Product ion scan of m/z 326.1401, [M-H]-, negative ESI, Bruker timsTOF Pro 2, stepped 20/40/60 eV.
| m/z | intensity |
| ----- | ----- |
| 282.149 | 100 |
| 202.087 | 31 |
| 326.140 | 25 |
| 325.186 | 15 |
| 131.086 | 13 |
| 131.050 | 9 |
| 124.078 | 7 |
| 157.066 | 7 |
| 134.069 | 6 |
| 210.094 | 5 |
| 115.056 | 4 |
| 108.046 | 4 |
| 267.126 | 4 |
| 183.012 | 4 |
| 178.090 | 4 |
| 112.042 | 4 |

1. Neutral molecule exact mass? 327.1471
2. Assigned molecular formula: C19H21NO4
3. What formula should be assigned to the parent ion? C19H20NO4-
4. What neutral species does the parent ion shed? CO2 (carbon dioxide) to 282.149
5. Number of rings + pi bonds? 10
6. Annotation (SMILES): o1c(CN(C)C(=O)C2(c3ccccc3C)CC2)cc(C(=O)O)c1C
